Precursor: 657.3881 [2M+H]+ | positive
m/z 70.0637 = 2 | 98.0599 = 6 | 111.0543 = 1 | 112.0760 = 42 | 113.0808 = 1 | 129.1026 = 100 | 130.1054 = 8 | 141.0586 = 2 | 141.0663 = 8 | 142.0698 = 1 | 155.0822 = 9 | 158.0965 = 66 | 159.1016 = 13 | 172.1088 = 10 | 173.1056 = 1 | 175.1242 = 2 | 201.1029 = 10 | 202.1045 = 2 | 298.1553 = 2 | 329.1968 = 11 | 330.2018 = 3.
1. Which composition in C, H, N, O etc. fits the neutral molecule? C18H24N4O2
2. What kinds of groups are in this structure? lactam; urea; benzene ring; indole
3. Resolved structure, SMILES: Cc1cccc2c(CCNC(=O)NC3CCC(=O)N(C)C3)c[nH]c12
4. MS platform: Bruker timsTOF Pro 2
5. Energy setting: 60 eV
6. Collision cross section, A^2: 244.3
